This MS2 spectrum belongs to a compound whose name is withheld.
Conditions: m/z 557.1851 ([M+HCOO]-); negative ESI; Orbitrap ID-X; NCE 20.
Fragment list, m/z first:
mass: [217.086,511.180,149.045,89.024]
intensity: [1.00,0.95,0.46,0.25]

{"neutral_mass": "512.1894", "precursor_ion": "C25H33O14-", "fragments": "511.180 C24H31O12-, 217.086 C13H13O3-, 149.045 C5H9O5-, 89.024 C3H5O3-", "neutral_losses": "CH2O2 (formic acid from the adduct) to 511.180", "formula": "C24H32O12", "rdbe": "9", "class": "Organooxygen compounds / Carbohydrates and carbohydrate conjugates", "groups": "ketone; alcohol; glycoside; benzene ring", "smiles": "c1cc(C(C)=O)cc2c1OC(C(=C)COC1OC(COC3OCC(O)(CO)C3O)C(O)C(O)C1O)C2"}
